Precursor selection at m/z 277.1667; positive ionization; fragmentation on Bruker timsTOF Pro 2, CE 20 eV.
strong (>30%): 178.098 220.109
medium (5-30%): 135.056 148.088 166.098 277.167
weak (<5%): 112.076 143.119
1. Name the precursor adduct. [M+H]+
2. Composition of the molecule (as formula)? C14H20N4O2
3. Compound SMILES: CN(CCC(=O)NC1CC1)C(=O)c1n[nH]c2c1CCC2
